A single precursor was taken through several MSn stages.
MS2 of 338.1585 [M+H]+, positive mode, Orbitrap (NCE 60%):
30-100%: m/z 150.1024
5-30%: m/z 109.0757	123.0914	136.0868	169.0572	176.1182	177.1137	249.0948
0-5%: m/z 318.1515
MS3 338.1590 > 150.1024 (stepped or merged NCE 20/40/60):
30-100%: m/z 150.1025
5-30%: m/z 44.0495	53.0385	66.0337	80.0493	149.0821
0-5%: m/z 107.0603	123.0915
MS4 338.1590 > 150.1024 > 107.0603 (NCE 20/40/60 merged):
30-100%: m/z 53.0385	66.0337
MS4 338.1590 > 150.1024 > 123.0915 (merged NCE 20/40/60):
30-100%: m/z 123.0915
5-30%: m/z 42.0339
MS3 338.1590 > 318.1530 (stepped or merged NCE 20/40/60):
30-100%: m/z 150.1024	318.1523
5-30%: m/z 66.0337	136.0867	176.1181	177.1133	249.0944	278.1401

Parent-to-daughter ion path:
C16H19F3N5+ -(C8H7F3N2)-> C8H12N3+ -(C2H5N)-> C6H7N2+
C16H19F3N5+ -(C8H7F3N2)-> C8H12N3+ -(CHN)-> C7H11N2+
C16H19F3N5+ -(FH)-> C16H18F2N5+
Formula	C16H18F3N5
Smiles	c1(N2CCN(c3ccc(C(F)(F)F)nc3)CC2)ncnc(C)c1C
